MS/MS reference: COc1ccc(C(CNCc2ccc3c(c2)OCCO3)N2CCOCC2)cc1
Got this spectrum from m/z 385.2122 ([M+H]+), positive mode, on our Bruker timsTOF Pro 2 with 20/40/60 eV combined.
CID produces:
- 77.0386  3.8 "C6H5+"
- 91.0542  2.3 "C7H7+"
- 105.0335  2.6 "C7H5O+"
- 121.0652  27.0 "C8H9O+"
- 123.0444  6.1 "C7H7O2+"
- 149.0603  100.0 "C9H9O2+"
- 190.0870  3.4 "C11H12NO2+"
- 298.1445  19.3 "C18H20NO3+"
